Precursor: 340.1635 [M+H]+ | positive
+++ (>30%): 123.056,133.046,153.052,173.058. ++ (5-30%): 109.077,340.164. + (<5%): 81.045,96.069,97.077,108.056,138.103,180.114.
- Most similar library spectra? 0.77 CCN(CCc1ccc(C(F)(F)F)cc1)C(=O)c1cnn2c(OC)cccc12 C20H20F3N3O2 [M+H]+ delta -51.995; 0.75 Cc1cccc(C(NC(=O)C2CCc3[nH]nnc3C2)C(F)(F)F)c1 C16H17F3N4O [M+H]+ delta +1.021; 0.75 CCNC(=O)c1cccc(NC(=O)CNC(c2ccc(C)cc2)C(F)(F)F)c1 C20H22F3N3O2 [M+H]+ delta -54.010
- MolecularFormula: C17H20F3N3O
- Which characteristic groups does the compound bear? amide; benzene ring; pyrazole; trifluoromethyl
- Propose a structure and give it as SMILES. c1cc(CCN(CC)C(=O)c2cc(C)nn2C)ccc1C(F)(F)F
- Assigned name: N-ethyl-1,3-dimethyl-N-{2-[4-(trifluoromethyl)phenyl]ethyl}-1H-pyrazole-5-carboxamide
- MS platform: Bruker timsTOF Pro 2
- Which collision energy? 40 eV
- CCS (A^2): 169.2
